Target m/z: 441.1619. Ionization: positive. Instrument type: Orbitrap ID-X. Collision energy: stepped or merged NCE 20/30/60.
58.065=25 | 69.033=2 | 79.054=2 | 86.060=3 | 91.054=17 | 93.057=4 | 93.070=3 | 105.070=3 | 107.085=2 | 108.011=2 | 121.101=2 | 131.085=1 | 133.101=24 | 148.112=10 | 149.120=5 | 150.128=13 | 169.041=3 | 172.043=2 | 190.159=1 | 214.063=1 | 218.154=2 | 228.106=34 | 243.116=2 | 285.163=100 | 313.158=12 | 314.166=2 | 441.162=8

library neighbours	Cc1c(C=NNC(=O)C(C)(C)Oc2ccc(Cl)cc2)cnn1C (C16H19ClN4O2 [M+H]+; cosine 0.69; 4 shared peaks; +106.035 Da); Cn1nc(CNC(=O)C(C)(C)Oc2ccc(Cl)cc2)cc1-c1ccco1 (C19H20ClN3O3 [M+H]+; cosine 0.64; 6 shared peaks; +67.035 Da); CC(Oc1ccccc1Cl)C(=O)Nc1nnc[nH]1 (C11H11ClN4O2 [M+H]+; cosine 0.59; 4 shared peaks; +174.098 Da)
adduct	[M+H]+
neutral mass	440.1537
candidate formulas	C28H25O3P (+1.1 ppm), C13H31Cl2FN6O3S (+1.5 ppm), C21H29ClN2O4S (+2.2 ppm), C19H31ClF2N2OS2 (+2.7 ppm); 122 CHNOPSFCl formulas within 5 ppm
formula	C21H29ClN2O4S
precursor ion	C21H30ClN2O4S+
fragments	285.163 C14H25N2O2S+, 228.106 C11H18NO2S+, 150.128 C10H16N+, 133.101 C10H13+, 58.065 C3H8N+
smiles	CC(C)(Oc1ccc(Cl)cc1)C(=O)NC1C2CC3CC1CC(NS(C)(=O)=O)(C3)C2
